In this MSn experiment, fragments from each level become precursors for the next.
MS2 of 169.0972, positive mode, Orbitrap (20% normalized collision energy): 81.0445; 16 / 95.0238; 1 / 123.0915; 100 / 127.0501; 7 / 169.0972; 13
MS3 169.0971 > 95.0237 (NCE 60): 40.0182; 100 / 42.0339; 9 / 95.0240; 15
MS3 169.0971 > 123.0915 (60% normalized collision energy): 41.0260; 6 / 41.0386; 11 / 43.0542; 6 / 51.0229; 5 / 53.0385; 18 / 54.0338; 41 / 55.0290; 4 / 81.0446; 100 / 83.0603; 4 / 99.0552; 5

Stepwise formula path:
C8H13N2O2+ -(C4H10O)-> C4H3N2O+
C8H13N2O2+ -(CH2O2)-> C7H11N2+
adduct: [M+H]+
formula: C8H12N2O2
smiles: CC(C)n1ccc(CC(=O)O)n1
